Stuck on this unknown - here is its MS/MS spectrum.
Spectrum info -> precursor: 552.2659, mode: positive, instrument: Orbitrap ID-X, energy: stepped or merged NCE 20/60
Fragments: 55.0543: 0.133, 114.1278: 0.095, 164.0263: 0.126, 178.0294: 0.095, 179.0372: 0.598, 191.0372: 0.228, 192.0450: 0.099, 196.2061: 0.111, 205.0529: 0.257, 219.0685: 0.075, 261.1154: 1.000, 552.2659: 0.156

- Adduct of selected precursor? [M+H]+
- State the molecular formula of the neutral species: C31H39Cl2N5
- Which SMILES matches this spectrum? CN(CCCCCCNc1ccnc2cc(Cl)ccc12)CCCCCCNc1ccnc2cc(Cl)ccc12
